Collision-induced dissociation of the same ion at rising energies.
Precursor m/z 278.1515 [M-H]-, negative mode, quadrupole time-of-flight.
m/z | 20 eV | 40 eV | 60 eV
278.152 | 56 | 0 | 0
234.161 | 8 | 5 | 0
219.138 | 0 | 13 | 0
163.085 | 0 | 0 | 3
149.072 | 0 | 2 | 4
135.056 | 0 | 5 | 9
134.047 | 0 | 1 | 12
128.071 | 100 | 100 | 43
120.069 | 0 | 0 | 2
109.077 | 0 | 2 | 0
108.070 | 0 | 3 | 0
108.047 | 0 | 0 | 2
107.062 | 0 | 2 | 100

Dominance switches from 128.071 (C6H10NO2-) to 107.062 (C6H7N2-) across the collision energy range.
Fragments	134.047 C7H6N2O-; 128.071 C6H10NO2-; 107.062 C6H7N2-
Formula	C14H21N3O3
Smiles	Cc1nn(C)c(C)c1CC(=O)N1CCC(C(=O)O)CC1
